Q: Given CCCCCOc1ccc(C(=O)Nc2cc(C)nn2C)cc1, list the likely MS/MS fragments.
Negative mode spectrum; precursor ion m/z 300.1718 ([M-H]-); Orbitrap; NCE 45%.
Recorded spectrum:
ABUNDANT (>30%): 229.085 [C12H11N3O2-],228.077 [C12H10N3O2-],185.071 [C11H9N2O-],93.034 [C6H5O-],41.998 [CNO-]
LESS ABUNDANT (5-30%): 300.171 [C17H22N3O2-],213.066 [C12H9N2O2-],188.058,187.050,95.048 [C4H5N3-]
LOW ABUNDANCE (<5%): 108.056 [C5H6N3-]
